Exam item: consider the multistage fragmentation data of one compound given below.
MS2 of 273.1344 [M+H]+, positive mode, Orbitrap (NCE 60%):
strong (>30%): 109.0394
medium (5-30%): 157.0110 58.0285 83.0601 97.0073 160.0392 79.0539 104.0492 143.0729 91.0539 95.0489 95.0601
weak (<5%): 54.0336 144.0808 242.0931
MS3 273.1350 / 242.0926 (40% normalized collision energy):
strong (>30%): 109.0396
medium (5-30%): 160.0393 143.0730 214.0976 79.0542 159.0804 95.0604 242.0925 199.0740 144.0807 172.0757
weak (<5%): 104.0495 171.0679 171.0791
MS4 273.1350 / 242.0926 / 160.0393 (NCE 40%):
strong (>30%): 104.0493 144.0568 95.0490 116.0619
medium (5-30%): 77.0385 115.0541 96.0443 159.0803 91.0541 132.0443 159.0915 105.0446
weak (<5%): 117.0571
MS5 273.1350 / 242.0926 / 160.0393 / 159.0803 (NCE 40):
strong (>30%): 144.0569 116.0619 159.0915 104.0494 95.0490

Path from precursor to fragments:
C14H17N4O2+, minus CH5N gives C13H12N3O2+, minus C4H6N2 gives C9H6NO2+
Molecular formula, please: C14H16N4O2
Q: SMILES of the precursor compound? C(=O)(Nc1cc(C(=O)NC)ccc1C)c1ccnn1C
